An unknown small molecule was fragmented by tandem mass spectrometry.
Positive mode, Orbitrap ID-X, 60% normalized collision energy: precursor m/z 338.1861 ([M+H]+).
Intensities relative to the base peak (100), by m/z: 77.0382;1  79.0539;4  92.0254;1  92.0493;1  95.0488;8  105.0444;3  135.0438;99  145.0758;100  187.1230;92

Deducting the [M+H]+ adduct from the precursor gives 338.1861 - 1.0073 = 337.1788 Da.
How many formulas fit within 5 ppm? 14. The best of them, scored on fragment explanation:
C20H23N3O2 -0.6 ppm, 100%
C13H23N9S -2.6 ppm, 97%
C17H24FN3O3 -4.0 ppm, 100%
Result: C20H23N3O2 (-0.6 ppm, RDBE 11). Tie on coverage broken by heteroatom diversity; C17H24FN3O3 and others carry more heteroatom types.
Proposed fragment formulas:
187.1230 C12H15N2+, loss of C8H9NO2
145.0758 C9H9N2+, loss of C11H15NO2
135.0438 C8H7O2+, loss of C12H17N3; methylenedioxybenzyl or methoxybenzoyl
95.0488 C6H7O+, loss of C14H17N3O
79.0539 C6H7+, loss of C14H17N3O2
Q: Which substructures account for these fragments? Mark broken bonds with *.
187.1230 *CCc1nc2ccccc2n1CCC
135.0438 *C(=O)c1ccccc1OC
95.0488 *Oc1ccccc1*
79.0539 *c1ccccc1*
This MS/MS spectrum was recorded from CCCn1c(CCNC(=O)c2ccccc2OC)nc2ccccc21, which has the formula C20H23N3O2.
